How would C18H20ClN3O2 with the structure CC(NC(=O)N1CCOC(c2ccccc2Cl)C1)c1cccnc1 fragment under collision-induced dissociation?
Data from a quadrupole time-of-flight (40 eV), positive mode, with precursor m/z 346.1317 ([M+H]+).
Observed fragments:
#M/Z Int. Annotation
79.0419 0.02 C5H5N+
106.0526 0.04 C6H6N2+
106.0654 0.08 C7H8N+
134.0479 0.06
149.0714 1.00 C8H9N2O+
198.0692 0.06 C10H13ClNO+
